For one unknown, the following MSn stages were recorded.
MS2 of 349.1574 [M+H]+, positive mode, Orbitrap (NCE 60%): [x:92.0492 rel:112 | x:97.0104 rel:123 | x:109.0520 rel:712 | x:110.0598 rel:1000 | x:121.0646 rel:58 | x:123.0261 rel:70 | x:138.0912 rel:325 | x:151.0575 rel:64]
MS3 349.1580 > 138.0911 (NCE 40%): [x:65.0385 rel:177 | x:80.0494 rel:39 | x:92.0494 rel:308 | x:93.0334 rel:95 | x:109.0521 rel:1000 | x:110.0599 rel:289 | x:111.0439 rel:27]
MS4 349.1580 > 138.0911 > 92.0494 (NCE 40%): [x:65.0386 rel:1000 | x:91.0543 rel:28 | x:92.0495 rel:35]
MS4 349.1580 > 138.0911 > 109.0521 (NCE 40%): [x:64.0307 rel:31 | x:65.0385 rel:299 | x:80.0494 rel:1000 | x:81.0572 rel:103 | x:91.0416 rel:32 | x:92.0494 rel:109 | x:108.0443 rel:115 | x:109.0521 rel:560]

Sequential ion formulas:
C18H25N2O3S+ -(C10H13NO2S)-> C8H12NO+ -(C2H6O)-> C6H6N+
C18H25N2O3S+ -(C10H13NO2S)-> C8H12NO+ -(C2H5)-> C6H7NO+
- So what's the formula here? C18H24N2O3S
- Best-matching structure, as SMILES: CCOc1ccccc1NC(=O)NCCC(CCO)c1cccs1
